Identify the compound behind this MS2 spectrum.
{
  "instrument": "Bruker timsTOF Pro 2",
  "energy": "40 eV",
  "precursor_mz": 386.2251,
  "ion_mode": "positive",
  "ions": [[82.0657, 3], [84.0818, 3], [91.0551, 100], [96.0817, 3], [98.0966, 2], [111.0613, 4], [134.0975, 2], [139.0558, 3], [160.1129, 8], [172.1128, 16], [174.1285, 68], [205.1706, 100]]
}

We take [M+H]+, so the intact neutral weighs 386.2251 - 1.0073 = 385.2178 Da.
Of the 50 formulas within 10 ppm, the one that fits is C22H28FN3O2 (+3.3 ppm, RDBE 10).
Annotated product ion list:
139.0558 C8H8FO+, loss of C14H21N3O
111.0613 C7H8F+, loss of C15H21N3O2
84.0818 C5H10N+, loss of C17H19FN2O2
82.0657 C5H8N+, loss of C17H21FN2O2
Substructure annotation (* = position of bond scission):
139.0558 *Cc1ccc(CO)c(F)c1
Note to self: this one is CN(CC1CCN(Cc2ccccc2)C1)C(=O)NCc1ccc(CO)c(F)c1, C22H28FN3O2.
